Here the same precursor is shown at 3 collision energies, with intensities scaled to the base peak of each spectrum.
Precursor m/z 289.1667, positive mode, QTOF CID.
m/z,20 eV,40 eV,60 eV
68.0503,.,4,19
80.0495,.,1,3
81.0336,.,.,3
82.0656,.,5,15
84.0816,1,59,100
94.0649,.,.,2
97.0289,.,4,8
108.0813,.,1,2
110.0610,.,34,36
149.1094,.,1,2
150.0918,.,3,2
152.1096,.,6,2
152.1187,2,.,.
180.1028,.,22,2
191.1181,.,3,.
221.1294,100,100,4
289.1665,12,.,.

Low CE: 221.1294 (C12H17N2O2+) most intense. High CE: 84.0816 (C5H10N+) most intense.
Adduct	[M+H]+
Fragments	221.1294 C12H17N2O2+, 180.1028 C10H14NO2+, 110.0610 C6H8NO+, 84.0816 C5H10N+, 82.0656 C5H8N+, 68.0503 C4H6N+
Formula	C15H20N4O2
Smiles	Cc1noc(C)c1CC(=O)N1CCCC1Cn1cccn1
